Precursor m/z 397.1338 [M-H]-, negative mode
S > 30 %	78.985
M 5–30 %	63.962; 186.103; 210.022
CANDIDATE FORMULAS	C20H22N4O3S (-0.5 ppm), C10H20F2N10O3S (+0.5 ppm), C13H16F6N8 (+2.2 ppm), C14H24ClF5N2O3 (+3.8 ppm); 72 CHNOPSFCl formulas within 5 ppm
FORMULA	C20H22N4O3S
SMILES	c1cccc(-c2c(C)nn(C)c2NC(=O)Nc2ccc(CS(C)(=O)=O)cc2)c1
NAME	3-(1,3-dimethyl-4-phenyl-1H-pyrazol-5-yl)-1-[4-(methanesulfonylmethyl)phenyl]urea
INSTRUMENT	Orbitrap ID-X
COLLISION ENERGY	NCE 20
